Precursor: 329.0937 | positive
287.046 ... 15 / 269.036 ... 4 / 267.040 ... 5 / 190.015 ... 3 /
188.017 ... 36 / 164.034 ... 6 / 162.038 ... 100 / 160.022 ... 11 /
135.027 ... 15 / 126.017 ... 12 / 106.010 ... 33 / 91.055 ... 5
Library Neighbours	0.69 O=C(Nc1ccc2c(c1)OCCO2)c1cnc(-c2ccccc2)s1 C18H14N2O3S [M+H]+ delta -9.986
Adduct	[M+H]+
Formula	C15H15F3N2OS
Fragments	287.046 C12H10F3N2OS+, 188.017 C10H6NOS+, 106.010 C3H2F2NO+
Smiles	FC(F)(F)CN(C(=O)c1ccc(-c2cscn2)cc1)C(C)C
Instrument	Bruker timsTOF Pro 2
Collision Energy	40 eV
Ccs	171.3
